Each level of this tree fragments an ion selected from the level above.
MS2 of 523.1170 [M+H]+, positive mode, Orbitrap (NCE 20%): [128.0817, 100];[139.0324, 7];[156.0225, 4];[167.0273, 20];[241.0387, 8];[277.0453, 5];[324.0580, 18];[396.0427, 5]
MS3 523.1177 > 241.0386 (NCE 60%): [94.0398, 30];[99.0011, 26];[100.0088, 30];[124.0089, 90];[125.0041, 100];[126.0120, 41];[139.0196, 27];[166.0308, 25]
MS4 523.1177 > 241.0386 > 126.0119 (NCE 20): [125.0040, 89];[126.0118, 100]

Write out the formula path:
C19H23N8O6S2+ -(C11H14N4O3S)-> C8H9N4O3S+ -(C4H5NO3)-> C4H4N3S+
Q: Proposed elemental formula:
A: C19H22N8O6S2
Q: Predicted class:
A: Organoheterocyclic compounds > Lactams > Beta lactams
Q: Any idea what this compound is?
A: cefoselisum
Q: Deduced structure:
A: CON=C(C(=O)NC1C(=O)N2C(C(=O)O)=C(Cn3ccc(=N)n3CCO)CSC12)c1csc(N)n1
